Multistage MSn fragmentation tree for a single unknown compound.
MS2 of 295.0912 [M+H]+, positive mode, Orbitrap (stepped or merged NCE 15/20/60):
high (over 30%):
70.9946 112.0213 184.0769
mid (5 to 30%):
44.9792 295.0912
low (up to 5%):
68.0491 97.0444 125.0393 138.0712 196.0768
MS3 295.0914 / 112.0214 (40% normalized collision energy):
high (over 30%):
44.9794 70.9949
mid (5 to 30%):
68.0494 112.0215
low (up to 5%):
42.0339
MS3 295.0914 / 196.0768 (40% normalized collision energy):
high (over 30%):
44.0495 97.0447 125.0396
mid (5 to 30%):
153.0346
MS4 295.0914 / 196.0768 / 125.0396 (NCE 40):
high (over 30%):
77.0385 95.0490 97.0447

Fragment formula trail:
C14H16FN2O2S+, minus C9H10FNO2 gives C5H6NS+
C14H16FN2O2S+, minus C4H5NS gives C10H11FNO2+, minus C3H5NO gives C7H6FO+
1. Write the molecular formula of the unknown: C14H15FN2O2S
2. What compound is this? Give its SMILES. CN(Cc1cnc(C)s1)C(C(=O)O)c1ccccc1F
